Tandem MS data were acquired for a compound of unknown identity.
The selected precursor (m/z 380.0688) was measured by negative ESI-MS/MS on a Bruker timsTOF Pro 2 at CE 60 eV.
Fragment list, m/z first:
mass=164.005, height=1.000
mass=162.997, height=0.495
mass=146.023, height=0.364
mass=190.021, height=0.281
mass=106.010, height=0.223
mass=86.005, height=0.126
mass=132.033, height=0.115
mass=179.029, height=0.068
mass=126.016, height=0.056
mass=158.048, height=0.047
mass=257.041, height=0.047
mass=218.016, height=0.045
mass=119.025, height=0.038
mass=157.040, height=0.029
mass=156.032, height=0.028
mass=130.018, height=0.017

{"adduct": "[M-H]-", "neutral_mass": "381.0759", "precursor_ion": "C17H13F3N3O2S-", "fragments": "179.029 C8H7N2OS-; 164.005 C7H4N2OS-; 162.997 C7H3N2OS-; 146.023 C6H3F3N-; 132.033 C7H4N2O-; 126.016 C6H2F2N-; 106.010 C6HFN-", "formula": "C17H14F3N3O2S", "rdbe": "11", "groups": "amide, methoxy, thioether, benzene ring, imidazole, aryl fluoride", "smiles": "COc1ccc2nc(SC(C)C(=O)Nc3ccc(F)c(F)c3F)[nH]c2c1", "name": "2-[(6-methoxy-1H-1,3-benzodiazol-2-yl)sulfanyl]-N-(2,3,4-trifluorophenyl)propanamide"}
